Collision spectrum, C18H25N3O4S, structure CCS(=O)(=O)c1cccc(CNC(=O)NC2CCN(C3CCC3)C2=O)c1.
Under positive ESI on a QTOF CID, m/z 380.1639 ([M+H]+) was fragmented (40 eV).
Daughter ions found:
84.0813|100.0 "C5H10N+";127.0308|4.4;151.0264|4.0;155.1201|15.6;160.0143|4.0;182.1043|8.6 "C9H14N2O2+";183.0516|10.0;267.0813|4.0 "C12H15N2O3S+";276.9809|4.4;294.0554|2.6 "C12H12N3O4S+";312.1370|2.5 "C14H22N3O3S+"
CCS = 254.9
